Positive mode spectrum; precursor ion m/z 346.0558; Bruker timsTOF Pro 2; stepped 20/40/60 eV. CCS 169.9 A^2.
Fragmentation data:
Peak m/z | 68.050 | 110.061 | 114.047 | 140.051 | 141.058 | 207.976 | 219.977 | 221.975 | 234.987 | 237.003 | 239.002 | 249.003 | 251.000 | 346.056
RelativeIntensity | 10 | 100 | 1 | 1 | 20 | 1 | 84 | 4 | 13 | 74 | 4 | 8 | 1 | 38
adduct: [M+H]+
formula: C16H16BrN3O
rdbe: 10
groups: secondary amine, benzene ring, pyridine, aryl bromide
smiles: Cc1noc(C)c1CNCc1cc(Br)cc2cccnc12
